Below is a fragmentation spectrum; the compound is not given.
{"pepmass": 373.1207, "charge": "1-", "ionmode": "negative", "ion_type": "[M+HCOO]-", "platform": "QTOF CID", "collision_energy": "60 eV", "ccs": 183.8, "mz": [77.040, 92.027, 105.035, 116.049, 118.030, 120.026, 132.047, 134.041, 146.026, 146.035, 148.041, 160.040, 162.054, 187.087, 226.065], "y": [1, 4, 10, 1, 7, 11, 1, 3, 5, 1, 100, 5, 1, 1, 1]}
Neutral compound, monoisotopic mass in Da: 328.1223
What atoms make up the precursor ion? C19H18FN2O5-
Determine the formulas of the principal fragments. 160.040 C9H6NO2-, 148.041 C8H6NO2-, 120.026 C7H3FN-, 118.030 C7H4NO-, 105.035 C7H5O-, 92.027 C6H4O-
State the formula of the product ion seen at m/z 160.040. C9H6NO2-
Which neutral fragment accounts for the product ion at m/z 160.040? C10H12FNO3
Formula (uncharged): C18H17FN2O3
Rings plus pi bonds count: 11
Substructure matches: amide, alcohol, nitrile, benzene ring, aryl fluoride
Identify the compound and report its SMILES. CC(O)CNC(=O)c1cccc(OCc2ccc(F)cc2C#N)c1
